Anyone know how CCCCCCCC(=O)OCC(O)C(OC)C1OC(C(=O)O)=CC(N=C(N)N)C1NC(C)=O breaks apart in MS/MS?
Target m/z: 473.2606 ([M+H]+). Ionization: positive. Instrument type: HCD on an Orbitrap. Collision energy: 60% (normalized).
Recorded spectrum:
151.0387 (174, C8H7O3+), 136.0388 (151, C7H6NO2+), 121.0279 (91, C7H5O2+), 95.0488 (61, C6H7O+), 87.0436 (69, C4H7O2+), 60.0553 (999, CH6N3+), 57.0696 (260, C4H9+), 43.0289 (130, CH3N2+)
